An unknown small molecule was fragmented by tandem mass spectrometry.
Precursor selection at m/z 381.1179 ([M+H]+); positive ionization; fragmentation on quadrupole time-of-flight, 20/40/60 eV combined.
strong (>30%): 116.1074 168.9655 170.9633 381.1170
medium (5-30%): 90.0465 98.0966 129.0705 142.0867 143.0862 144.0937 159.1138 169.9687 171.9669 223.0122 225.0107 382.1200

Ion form [M+H]+; neutral M computed as 381.1179 - 1.0073 = 380.1106.
Elemental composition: C18H25BrN2O2, +1.8 ppm, RDBE 7.
What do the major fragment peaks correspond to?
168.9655 C7H6Br+, loss of C11H20N2O2
159.1138 C7H15N2O2+, loss of C11H11Br
144.0937 C11H12+, loss of C7H14BrN2O2
142.0867 C7H12NO2+, loss of C11H14BrN
116.1074 C6H14NO+, loss of C12H12BrNO
Verdict: N-[(4-bromophenyl)(cyclobutyl)methyl]-4-(hydroxymethyl)piperidine-1-carboxamide, formula C18H25BrN2O2, SMILES O=C(NC(c1ccc(Br)cc1)C1CCC1)N1CCC(CO)CC1.
